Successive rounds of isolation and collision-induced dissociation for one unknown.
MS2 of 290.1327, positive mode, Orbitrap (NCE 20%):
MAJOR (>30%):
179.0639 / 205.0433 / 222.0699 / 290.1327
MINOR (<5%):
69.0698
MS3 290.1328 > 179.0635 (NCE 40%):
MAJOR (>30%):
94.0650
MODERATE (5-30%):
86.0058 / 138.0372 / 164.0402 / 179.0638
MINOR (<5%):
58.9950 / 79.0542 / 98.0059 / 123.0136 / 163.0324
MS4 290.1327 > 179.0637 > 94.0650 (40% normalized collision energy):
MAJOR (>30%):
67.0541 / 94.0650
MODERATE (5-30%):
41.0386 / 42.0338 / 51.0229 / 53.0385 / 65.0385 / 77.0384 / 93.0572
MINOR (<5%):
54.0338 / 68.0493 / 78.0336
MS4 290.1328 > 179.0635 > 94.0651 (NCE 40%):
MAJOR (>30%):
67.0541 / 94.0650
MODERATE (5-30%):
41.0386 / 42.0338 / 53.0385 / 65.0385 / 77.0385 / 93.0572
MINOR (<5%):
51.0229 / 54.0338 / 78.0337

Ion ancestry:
C15H20N3OS+ -(C6H9NO)-> C9H11N2S+ -(C3H3NS)-> C6H8N+
C15H20N3OS+ -(C6H9NO)-> C9H11N2S+ -(C3H3NS)-> C6H8N+
- How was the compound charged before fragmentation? [M+H]+
- Molecular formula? C15H19N3OS
- Deduced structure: Cc1cc(C(=O)NC2(C)CCC2)c(C)n1-c1nccs1
